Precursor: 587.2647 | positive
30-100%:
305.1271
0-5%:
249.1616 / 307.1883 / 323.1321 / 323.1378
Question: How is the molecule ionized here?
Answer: [2M+Na]+
Question: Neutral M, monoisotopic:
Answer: 282.1380
Question: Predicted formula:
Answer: C14H19FN2O3
Question: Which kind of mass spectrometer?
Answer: Bruker timsTOF Pro 2
Question: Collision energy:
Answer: 40 eV
Question: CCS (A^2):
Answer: 240.0
